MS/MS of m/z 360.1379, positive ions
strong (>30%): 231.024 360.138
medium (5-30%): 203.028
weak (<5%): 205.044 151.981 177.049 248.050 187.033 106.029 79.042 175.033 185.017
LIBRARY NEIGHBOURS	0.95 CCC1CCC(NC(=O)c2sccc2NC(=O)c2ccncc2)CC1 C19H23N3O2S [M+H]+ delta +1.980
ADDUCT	[M+H]+
NEUTRAL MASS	359.1304
CANDIDATE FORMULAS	C18H21N3O3S (+0.7 ppm), C15H22FN3O4S (-2.5 ppm), C10H22FN5O6S (+8.7 ppm); 78 CHNOPSFCl formulas within 10 ppm
FORMULA	C18H21N3O3S
FRAGMENTS	231.024 C11H7N2O2S+, 205.044 C10H9N2OS+, 203.028 C10H7N2OS+, 151.981 C6H2NO2S+
GROUPS	amide, pyridine, thiophene
SMILES	CC1(C)CC(NC(=O)c2sccc2NC(=O)c2ccncc2)CCO1
INSTRUMENT	Bruker timsTOF Pro 2
COLLISION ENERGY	stepped 20/40/60 eV
CCS	199.9
